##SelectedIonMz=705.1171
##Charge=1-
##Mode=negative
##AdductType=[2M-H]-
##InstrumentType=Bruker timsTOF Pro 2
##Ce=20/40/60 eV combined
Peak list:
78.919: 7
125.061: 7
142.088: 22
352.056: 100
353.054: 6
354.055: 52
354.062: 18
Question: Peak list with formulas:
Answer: 352.056 C16H19BrNO3-, 142.088 C7H12NO2-, 125.061 C7H9O2-, 78.919 Br-
Question: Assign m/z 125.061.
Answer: C7H9O2-
Question: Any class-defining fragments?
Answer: 78.919 = bromide
Question: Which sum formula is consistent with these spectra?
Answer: C16H20BrNO3
Question: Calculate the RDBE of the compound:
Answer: 7
Question: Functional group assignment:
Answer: carboxylic acid, amide, benzene ring, aryl bromide
Question: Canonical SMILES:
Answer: Cc1ccc(CC(=O)NC2CCC(C(=O)O)CC2)cc1Br
